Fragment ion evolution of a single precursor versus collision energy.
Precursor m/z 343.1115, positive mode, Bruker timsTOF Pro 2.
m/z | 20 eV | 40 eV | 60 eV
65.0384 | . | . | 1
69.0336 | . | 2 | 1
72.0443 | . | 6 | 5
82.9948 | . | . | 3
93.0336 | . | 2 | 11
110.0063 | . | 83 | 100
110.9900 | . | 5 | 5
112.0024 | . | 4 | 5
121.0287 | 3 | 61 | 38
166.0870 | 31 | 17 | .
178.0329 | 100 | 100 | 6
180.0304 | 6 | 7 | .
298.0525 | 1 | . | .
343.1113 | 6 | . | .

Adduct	[M+H]+
Fragments	178.0329 C9H8NOS+, 166.0870 C9H12NO2+, 121.0287 C7H5O2+, 93.0336 C6H5O+
Formula	C18H18N2O3S
Name	N,N-dimethyl-4-{[5-methyl-2-(thiophen-3-yl)-1,3-oxazol-4-yl]methoxy}benzamide
Smiles	Cc1oc(-c2ccsc2)nc1COc1ccc(C(=O)N(C)C)cc1
